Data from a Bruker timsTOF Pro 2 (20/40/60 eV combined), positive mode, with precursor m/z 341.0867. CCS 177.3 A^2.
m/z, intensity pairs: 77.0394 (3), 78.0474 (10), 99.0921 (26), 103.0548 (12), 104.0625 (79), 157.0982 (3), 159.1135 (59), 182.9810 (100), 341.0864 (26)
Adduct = [M+H]+
Formula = C15H21BrN2O2
Name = 3-{4-[1-(4-bromophenyl)ethyl]piperazin-1-yl}propanoic acid
Smiles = C1CN(CCC(=O)O)CCN1C(C)c1ccc(Br)cc1
